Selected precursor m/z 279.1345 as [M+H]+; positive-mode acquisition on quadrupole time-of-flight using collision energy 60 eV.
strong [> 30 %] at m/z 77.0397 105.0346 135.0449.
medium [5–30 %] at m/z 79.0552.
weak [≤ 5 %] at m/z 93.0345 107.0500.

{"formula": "C14H18N2O4", "groups": "amide; tertiary amine; benzene ring; morpholine", "smiles": "CC1OCCN(Cc2cccc3c2OCO3)C1C(N)=O"}
